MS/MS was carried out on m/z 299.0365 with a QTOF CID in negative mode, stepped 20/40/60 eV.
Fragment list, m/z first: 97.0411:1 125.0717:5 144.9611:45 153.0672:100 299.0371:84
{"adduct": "[M-H]-", "neutral_mass": "300.0432", "formula": "C13H14Cl2N2O2", "rdbe": "7", "smiles": "O=C1CCCC(CNC(=O)c2cccc(Cl)c2Cl)N1", "name": "2,3-dichloro-N-{[(2R)-6-oxopiperidin-2-yl]methyl}benzamide"}
